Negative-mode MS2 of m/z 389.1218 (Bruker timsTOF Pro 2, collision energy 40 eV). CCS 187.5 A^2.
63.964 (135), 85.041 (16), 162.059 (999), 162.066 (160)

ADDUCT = [M+HCOO]-
CANDIDATE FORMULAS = C15H24N2O3S2 (+2.2 ppm), C20H21FO2S (-3.0 ppm), C13H21N4O5P (-3.9 ppm); 78 CHNOPSFCl formulas within 10 ppm
FORMULA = C15H24N2O3S2
FRAGMENTS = 162.059 C6H12NO2S-; 63.964 O2S-
SMILES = Cc1ccc(CC(C)NC(=O)N2CCS(=O)(=O)C(C)C2C)s1
